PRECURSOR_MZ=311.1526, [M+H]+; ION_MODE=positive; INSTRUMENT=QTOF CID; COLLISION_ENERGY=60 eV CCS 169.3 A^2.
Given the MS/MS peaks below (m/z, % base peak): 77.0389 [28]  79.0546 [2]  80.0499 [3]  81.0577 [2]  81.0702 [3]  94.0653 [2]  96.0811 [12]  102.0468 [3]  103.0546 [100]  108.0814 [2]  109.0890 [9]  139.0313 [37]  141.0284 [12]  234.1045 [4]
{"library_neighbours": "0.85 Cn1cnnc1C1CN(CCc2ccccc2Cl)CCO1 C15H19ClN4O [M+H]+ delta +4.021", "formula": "C16H23ClN2O2", "groups": "amide; alcohol; tertiary amine; benzene ring; piperidine; aryl chloride", "smiles": "CNC(=O)CC1(O)CCCN(CCc2cccc(Cl)c2)C1"}
